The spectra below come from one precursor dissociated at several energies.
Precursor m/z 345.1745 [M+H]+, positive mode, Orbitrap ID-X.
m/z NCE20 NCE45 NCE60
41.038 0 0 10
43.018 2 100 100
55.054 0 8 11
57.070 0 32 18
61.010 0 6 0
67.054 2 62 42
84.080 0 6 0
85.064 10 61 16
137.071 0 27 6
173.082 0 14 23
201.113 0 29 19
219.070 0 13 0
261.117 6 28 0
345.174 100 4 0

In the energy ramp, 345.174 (C18H25N4OS+) starts as the base peak and 43.018 (C2H3O+) ends as it.
FRAGMENTS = 261.117 C13H17N4S+; 219.070 C10H11N4S+; 201.113 C11H13N4+; 173.082 C9H9N4+; 137.071 C7H9N2O+; 85.064 C5H9O+; 67.054 C5H7+; 57.070 C4H9+
FORMULA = C18H24N4OS
SMILES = n1nc(N2CCSC(C)C2)n(CC2CCCO2)c1-c1ccccc1
